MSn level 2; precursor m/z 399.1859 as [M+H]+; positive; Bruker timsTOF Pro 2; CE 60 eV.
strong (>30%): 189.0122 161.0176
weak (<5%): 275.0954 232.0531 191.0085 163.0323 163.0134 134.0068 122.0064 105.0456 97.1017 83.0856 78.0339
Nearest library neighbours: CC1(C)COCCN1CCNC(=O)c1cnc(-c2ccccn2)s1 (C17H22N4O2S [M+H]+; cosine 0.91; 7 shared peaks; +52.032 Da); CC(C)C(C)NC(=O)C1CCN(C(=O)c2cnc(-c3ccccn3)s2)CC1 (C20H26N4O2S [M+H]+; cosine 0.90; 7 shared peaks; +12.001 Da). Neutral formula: C21H26N4O2S. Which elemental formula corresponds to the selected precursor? C21H27N4O2S+. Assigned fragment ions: 189.0122 C9H5N2OS+, 161.0176 C8H5N2S+. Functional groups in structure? amide, pyridine, piperazine, thiazole. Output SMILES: c1cccc(-c2ncc(C(=O)N3CCN(C(=O)CC4CCCCC4)CC3)s2)n1.
